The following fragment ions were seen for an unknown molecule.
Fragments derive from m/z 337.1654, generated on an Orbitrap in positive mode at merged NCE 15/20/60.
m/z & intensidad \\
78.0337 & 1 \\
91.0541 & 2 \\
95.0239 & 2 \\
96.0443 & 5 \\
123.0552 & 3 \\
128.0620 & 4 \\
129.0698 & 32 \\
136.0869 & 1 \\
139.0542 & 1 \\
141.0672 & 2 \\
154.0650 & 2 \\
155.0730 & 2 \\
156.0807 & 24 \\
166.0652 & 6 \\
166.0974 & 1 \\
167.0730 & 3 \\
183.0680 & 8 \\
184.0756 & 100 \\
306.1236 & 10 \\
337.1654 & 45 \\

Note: [M+H]+ assumed; M = 337.1654 - 1.0073 = 336.1581 Da.
A 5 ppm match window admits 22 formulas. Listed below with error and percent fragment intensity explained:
C9H18F2N10O2 -0.3 ppm, 99%
C19H20N4O2 -1.5 ppm, 99%
C12H17FN10O +3.1 ppm, 94%
Result: C19H20N4O2 (-1.5 ppm, RDBE 12). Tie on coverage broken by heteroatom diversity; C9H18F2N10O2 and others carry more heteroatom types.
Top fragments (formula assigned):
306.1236 C18H16N3O2+, loss of methylamine (CH5N)
184.0756 C12H10NO+, loss of C7H11N3O
183.0680 C12H9NO+, loss of C7H12N3O
167.0730 C12H9N+, loss of C7H12N3O2
166.0652 C12H8N+, loss of C7H13N3O2
156.0807 C11H10N+, loss of C8H11N3O2
96.0443 C5H6NO+, loss of C14H15N3O
Substructures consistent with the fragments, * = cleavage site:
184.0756 *Cc1cccnc1Oc1ccccc1
183.0680 *Cc1cccnc1Oc1ccccc1
96.0443 *Oc1ncccc1*
Solution: 1-ETHYL-N-METHYL-N-[(2-PHENOXYPYRIDIN-3-YL)METHYL]-1H-PYRAZOLE-3-CARBOXAMIDE (C19H20N4O2), SMILES CCn1ccc(C(=O)N(C)Cc2cccnc2Oc2ccccc2)n1.
